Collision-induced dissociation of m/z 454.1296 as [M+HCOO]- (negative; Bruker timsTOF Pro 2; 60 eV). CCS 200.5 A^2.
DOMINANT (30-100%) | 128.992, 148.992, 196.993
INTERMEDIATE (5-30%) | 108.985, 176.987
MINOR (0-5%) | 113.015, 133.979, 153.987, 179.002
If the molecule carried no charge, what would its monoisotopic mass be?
409.1317
What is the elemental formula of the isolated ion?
C19H22ClFN5O5-
Top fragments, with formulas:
196.993 C8H3ClFN2O-; 148.992 C7H2ClN2-; 128.992 C6H3ClF-
What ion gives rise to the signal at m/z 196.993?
C8H3ClFN2O-
Which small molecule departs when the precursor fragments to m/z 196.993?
C11H19N3O4
Formula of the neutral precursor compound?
C18H21ClFN5O3
What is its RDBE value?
10
Substructures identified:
amide; urea; benzene ring; aryl fluoride; aryl chloride
Proposed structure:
O=C(CNC(=O)NCC1CCCC1)NCc1noc(-c2ccc(Cl)cc2F)n1
Compound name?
N-{[5-(4-chloro-2-fluorophenyl)-1,2,4-oxadiazol-3-yl]methyl}-2-{[(cyclopentylmethyl)carbamoyl]amino}acetamide
